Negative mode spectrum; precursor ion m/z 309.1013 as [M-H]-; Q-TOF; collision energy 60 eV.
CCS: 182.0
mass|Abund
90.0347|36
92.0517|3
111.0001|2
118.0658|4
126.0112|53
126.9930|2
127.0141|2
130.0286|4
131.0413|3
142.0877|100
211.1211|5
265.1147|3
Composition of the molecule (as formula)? C15H19ClN2O3. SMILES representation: CC1CN(C(=O)CNc2ccccc2Cl)CCC1C(=O)O.
